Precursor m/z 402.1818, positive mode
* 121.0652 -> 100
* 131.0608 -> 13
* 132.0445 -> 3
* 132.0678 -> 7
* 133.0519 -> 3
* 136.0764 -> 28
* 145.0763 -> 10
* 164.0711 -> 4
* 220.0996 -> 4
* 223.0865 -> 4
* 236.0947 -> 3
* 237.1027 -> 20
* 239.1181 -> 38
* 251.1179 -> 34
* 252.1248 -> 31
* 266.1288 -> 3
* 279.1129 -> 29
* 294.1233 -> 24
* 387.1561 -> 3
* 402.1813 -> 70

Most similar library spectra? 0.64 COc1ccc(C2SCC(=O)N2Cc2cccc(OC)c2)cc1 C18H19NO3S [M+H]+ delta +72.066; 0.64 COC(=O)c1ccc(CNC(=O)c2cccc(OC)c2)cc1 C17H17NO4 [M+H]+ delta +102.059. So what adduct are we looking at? [M+H]+. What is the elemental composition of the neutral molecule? C24H23N3O3. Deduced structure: c1cccc2c1nc(Cc1ccc(OC)cc1)n2CC(=O)Nc1ccccc1OC. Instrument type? Bruker timsTOF Pro 2. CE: 40 eV. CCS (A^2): 205.0.
